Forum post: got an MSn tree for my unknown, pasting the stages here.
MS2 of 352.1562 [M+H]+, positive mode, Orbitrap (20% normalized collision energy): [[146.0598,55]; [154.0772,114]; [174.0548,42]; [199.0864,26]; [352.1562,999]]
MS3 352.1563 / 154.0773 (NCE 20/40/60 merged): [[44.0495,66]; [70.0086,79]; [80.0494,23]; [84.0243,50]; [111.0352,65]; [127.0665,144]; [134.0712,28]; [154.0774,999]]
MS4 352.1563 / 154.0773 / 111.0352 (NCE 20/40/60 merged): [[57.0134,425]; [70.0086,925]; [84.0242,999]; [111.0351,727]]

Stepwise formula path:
C19H19FN5O+, minus C12H10N2O gives C7H9FN3+, minus C2H5N gives C5H4FN2+
- Proposed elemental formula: C19H18FN5O
- Give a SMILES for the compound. c1(N2CCN(C(=O)c3nccc4ccccc34)CC2)ncnc(C)c1F
